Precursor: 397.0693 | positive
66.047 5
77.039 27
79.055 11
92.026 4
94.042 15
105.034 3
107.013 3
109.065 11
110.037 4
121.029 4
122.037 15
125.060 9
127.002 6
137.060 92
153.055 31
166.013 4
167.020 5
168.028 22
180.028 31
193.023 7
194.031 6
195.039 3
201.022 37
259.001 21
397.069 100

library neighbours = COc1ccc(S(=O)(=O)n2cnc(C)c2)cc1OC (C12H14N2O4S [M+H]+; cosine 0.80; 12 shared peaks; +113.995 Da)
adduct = [M+H]+
formula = C17H17FN2O4S2
smiles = COc1ccc(S(=O)(=O)NCCc2nc3cc(F)ccc3s2)cc1OC
instrument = Bruker timsTOF Pro 2
collision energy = 20/40/60 eV combined
ccs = 191.3
